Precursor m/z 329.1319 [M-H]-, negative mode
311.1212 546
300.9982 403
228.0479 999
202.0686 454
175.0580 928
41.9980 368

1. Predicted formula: C18H22N2O2S
2. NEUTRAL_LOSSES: H2O (water) to 311.1212
3. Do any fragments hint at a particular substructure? 41.9980 = cyanate
4. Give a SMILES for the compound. Cc1c(Cc2ccccc2)sc(NC(=O)C(C)(C)C)c1C(N)=O
5. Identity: 5-benzyl-2-[(2,2-dimethylpropanoyl)amino]-4-methyl-3-thiophenecarboxamide
6. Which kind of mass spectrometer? Orbitrap ID-X
7. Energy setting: 45% (normalized)
